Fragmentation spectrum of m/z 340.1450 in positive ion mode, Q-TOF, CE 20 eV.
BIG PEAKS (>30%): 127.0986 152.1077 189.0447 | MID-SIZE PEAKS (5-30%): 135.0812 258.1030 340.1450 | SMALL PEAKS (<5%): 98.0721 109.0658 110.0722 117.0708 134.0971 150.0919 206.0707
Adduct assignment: [M+H]+
Assigned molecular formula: C14H21N5O3S
What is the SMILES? CCn1cnnc1CNS(=O)(=O)N1CCCC1c1ccc(C)o1
